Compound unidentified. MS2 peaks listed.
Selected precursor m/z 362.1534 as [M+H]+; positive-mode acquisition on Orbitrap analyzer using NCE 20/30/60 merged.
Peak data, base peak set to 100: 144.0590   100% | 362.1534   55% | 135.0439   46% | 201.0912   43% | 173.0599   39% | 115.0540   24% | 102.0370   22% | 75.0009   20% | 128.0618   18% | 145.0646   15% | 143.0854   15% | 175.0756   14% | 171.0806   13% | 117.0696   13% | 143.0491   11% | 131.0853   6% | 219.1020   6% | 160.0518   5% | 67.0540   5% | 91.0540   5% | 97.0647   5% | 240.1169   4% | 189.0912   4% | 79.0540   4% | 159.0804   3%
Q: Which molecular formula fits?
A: C18H23N3O3S
Q: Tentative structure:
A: CCCc1nsc(NCC2(c3ccc4c(c3)OCO4)CCOCC2)n1
